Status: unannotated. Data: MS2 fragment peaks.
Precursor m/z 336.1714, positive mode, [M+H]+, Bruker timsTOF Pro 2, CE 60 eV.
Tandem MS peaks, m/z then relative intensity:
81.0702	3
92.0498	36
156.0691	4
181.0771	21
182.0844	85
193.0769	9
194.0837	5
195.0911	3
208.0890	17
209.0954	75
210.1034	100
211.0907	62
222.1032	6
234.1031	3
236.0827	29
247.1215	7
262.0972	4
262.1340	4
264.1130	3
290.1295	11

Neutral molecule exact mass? 335.1634
Precursor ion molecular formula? C20H22N3O2+
Fragment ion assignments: 290.1295 C18H16N3O+; 236.0827 C14H10N3O+; 210.1034 C13H12N3+; 208.0890 C13H10N3+; 92.0498 C6H6N+
State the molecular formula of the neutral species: C20H21N3O2
Number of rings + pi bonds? 12
Structure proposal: C1CC(C)(C(=O)Nc2ccc(-c3nc4ccccc4[nH]3)cc2)CCO1
